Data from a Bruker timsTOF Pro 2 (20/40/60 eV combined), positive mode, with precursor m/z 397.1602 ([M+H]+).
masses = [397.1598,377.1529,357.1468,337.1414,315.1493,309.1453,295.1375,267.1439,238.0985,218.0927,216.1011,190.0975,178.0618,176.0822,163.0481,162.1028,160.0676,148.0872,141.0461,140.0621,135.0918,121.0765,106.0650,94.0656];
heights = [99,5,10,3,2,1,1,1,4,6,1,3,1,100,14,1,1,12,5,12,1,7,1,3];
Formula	C17H19F3N6O2
Smiles	Cc1nc2cc(O)nn2c(C)c1CCC(=O)NCc1c(C(F)(F)F)cnn1C
